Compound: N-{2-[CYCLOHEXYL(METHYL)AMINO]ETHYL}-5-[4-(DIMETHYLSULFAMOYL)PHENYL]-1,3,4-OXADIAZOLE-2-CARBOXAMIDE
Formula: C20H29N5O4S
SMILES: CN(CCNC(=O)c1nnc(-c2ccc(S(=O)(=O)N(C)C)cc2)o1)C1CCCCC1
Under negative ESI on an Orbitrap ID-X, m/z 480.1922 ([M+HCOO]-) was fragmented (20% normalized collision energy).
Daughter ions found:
{"mzs": [41.9980,44.9977,252.0448,434.1885], "intensities": [0.10,0.20,1.00,0.07]}
